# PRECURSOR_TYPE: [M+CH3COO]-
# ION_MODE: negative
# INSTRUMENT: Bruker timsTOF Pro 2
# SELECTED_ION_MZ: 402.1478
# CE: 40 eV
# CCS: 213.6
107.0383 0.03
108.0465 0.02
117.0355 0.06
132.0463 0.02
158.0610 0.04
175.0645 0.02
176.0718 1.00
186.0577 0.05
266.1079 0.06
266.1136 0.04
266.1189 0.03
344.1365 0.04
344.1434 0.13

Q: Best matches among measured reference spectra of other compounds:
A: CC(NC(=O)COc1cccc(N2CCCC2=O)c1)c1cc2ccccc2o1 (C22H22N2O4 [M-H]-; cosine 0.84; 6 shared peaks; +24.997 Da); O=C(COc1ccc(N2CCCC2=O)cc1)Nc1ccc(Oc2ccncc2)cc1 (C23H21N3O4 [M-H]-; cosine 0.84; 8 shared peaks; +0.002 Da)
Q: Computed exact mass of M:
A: 343.1354
Q: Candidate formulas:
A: C18H21N3O2S (-4.4 ppm), C13H24F2NO5P (-6.0 ppm), C13H16F3N7O (-8.4 ppm), C17H26ClNO2S (-9.7 ppm); 60 CHNOPSFCl formulas within 10 ppm
Q: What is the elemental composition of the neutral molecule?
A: C18H21N3O2S
Q: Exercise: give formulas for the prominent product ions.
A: 344.1434 C18H22N3O2S-; 176.0718 C10H10NO2-; 117.0355 C8H5O-
Q: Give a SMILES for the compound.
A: c12ccccc1oc(C(=O)NC(C)c1nc(C)cs1)c2CN(C)C
